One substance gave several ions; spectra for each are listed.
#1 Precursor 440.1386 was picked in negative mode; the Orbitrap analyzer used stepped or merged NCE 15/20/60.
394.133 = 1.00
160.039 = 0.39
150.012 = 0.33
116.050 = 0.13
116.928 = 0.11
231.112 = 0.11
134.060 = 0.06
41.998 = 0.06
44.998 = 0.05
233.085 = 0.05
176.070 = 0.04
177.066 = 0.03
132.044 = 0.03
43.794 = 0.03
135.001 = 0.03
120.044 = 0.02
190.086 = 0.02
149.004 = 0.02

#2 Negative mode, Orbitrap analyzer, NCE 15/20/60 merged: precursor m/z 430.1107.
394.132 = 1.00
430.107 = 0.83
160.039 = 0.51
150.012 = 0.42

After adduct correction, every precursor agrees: 395.1404 from 440.1386 as [M+HCOO]-, 395.1413 from 430.1107 as [M+Cl]-.
{"formula": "C20H21N5O2S", "smiles": "O=C(CNC(=O)c1ccccc1)NC1CCN(c2nc3cccnc3s2)CC1"}
